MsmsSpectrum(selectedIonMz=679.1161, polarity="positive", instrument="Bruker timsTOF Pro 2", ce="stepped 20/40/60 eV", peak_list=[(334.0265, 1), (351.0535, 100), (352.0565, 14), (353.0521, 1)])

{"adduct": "[2M+Na]+", "formula": "C15H12N4O3S"}
